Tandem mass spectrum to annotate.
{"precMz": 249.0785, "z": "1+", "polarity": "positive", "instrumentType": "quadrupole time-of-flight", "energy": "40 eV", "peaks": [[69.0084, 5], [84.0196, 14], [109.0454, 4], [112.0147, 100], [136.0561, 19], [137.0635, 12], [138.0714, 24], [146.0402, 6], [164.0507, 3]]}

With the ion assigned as [M+H]+, the free molecule has mass 249.0785 - 1.0073 = 248.0712.
Mass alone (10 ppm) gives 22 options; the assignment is C11H9FN4O2, error +1.1 ppm, RDBE 9.
Annotated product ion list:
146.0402 C9H5FN+, loss of C2H5N3O2
138.0714 C8H9FN+, loss of C3HN3O2
137.0635 C8H8FN+, loss of C3H2N3O2
136.0561 C8H7FN+, loss of C3H3N3O2
112.0147 C3H2N3O2+, loss of C8H8FN
109.0454 C7H6F+, loss of C4H4N4O2; fluorobenzyl
84.0196 C2H2N3O+, loss of C9H8FNO
69.0084 C2HN2O+, loss of C9H9FN2O
Substructures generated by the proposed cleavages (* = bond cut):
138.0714 *N1CCc2ccc(F)cc21
137.0635 *N1CCc2ccc(F)cc21
136.0561 *N1CCc2ccc(F)cc21
112.0147 *C(=O)c1nc(=O)[nH][nH]1
So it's O=C(c1nc(=O)[nH][nH]1)N1CCc2ccc(F)cc21, which fits C11H9FN4O2.
